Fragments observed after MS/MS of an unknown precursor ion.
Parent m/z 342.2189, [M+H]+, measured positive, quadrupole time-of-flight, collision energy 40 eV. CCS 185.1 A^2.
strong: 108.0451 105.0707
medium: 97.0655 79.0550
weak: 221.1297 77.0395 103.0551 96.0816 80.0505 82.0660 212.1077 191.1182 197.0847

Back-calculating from [M+H]+, 342.2189 - 1.0073 yields a neutral mass of 341.2116 Da.
Accurate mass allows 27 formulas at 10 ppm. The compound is C20H27N3O2 (+3.8 ppm, 9 rings plus double bonds).
Main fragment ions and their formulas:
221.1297 C12H17N2O2+, loss of C8H11N
108.0451 C6H6NO+, loss of C14H22N2O
105.0707 C8H9+, loss of C12H19N3O2
103.0551 C8H7+, loss of C12H21N3O2
97.0655 C6H9O+, loss of C14H19N3O
79.0550 C6H7+, loss of C14H21N3O2
77.0395 C6H5+, loss of C14H23N3O2; phenyl
Conclusion: 1-methyl-N-({4-[(1-phenylethyl)amino]oxan-4-yl}methyl)-1H-pyrrole-2-carboxamide, C20H27N3O2, CC(NC1(CNC(=O)c2cccn2C)CCOCC1)c1ccccc1.
